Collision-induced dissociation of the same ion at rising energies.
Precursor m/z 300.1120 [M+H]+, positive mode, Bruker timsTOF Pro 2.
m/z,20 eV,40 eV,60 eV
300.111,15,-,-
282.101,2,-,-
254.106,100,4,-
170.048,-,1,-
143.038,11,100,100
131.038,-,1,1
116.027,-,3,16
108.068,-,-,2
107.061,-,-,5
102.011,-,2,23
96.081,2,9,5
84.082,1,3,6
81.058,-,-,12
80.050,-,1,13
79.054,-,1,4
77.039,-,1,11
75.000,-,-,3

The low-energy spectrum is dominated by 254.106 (C12H17ClN3O+), the high-energy spectrum by 143.038 (C6H8ClN2+).
Exercise: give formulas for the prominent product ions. 254.106 C12H17ClN3O+; 143.038 C6H8ClN2+; 81.058 C5H7N+; 80.050 C5H6N+; 77.039 C6H5+. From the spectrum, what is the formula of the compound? C13H18ClN3O3. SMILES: Cc1nn(CC(=O)NC2(C(=O)O)CCCC2)c(C)c1Cl.
